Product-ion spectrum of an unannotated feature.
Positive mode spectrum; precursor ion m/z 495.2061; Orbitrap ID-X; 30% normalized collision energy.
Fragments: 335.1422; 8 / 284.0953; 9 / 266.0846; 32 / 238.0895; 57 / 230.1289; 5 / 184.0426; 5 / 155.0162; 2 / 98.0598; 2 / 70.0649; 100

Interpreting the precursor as [M+H]+ gives M = 495.2061 - 1.0073, i.e. 494.1988 Da.
formula_candidates=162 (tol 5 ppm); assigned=C26H30N4O4S; error=+0.1 ppm; rdbe=14
Consistent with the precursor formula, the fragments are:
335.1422 C17H23N2O3S+, loss of C9H8N2O
266.0846 C13H16NO3S+, loss of C13H15N3O
238.0895 C12H16NO2S+, loss of C14H15N3O2
230.1289 C13H16N3O+, loss of C13H15NO3S
184.0426 C8H10NO2S+, loss of C18H21N3O2
70.0649 C4H8N+, loss of C22H23N3O4S; pyrrolinium (proline/pyrrolidine immonium)
Assign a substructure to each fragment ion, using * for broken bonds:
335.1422 *C1CCCN1C(=O)C1CCCN(S(=O)(=O)c2ccc(C)cc2)C1
266.0846 *C(=O)C1CCCN(S(=O)(=O)c2ccc(C)cc2)C1
238.0895 *C1CCCN(S(=O)(=O)c2ccc(C)cc2)C1
230.1289 *N1CCCC1c1nc(-c2ccccc2C)no1
Answer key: 1-(4-METHYLBENZENESULFONYL)-3-{2-[3-(2-METHYLPHENYL)-1,2,4-OXADIAZOL-5-YL]PYRROLIDINE-1-CARBONYL}PIPERIDINE (C26H30N4O4S); SMILES Cc1ccc(S(=O)(=O)N2CCCC(C(=O)N3CCCC3c3nc(-c4ccccc4C)no3)C2)cc1
